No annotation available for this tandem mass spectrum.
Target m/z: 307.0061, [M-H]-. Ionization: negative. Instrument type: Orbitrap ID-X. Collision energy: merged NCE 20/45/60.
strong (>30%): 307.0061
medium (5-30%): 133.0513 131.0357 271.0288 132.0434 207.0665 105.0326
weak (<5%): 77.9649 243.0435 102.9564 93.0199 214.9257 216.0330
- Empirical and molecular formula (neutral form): C12H9ClN4O2S
- Assigned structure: O=S(=O)(Nc1cccn2ncnc12)c1ccccc1Cl
